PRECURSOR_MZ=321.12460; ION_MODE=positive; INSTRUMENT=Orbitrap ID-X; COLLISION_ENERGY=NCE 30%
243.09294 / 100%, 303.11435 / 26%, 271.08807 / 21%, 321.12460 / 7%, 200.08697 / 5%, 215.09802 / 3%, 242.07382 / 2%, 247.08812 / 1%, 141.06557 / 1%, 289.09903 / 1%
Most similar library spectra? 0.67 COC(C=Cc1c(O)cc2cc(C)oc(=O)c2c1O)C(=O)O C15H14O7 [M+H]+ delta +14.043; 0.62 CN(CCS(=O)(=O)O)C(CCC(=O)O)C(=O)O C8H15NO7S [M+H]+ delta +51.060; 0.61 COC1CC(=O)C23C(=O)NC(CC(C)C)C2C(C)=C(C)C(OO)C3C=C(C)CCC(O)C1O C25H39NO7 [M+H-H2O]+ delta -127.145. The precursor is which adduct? [M+H]+. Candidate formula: C16H17FN2O4. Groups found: ester; alcohol; methoxy; benzene ring; pyrazole; aryl fluoride. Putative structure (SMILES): COC(=O)C1C(c2cccc(F)c2)c2c([nH][nH]c2=O)CC1(C)O.
